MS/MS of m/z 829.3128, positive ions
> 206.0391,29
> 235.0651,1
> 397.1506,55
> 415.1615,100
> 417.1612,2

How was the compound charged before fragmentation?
[2M+H]+
What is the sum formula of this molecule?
C21H23FN4O2S
Identify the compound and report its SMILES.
CCc1csc(-n2cc(C(=O)N3CCC(O)(Cc4cccc(F)c4)CC3)cn2)n1
Record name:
1-[1-(4-ethyl-1,3-thiazol-2-yl)-1H-pyrazole-4-carbonyl]-4-[(3-fluorophenyl)methyl]piperidin-4-ol
Instrument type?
Bruker timsTOF Pro 2
Which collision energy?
20/40/60 eV combined
Collision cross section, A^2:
285.7
